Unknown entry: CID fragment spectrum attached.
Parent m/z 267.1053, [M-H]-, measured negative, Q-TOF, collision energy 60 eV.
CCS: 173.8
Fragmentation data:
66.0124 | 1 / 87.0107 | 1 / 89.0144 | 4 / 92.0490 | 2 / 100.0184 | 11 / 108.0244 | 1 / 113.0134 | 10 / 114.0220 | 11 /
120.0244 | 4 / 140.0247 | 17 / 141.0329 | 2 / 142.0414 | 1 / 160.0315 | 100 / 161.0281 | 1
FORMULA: C15H13FN4
SMILES: c12cccc(F)c1ncnc2NCc1cncc(C)c1
